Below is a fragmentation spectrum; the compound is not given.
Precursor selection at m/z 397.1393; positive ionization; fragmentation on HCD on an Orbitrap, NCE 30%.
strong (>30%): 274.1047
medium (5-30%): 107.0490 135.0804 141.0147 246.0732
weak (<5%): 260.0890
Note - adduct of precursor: [M+H]+. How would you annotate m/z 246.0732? C14H10F2NO+. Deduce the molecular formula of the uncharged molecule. C19H22F2N2O3S. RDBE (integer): 9. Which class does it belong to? Benzene and substituted derivatives / Anilides. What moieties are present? amide, sulfonamide, benzene ring, aryl fluoride. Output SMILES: CC(CNS(=O)(=O)C(C)C)c1ccc(NC(=O)c2cc(F)cc(F)c2)cc1.
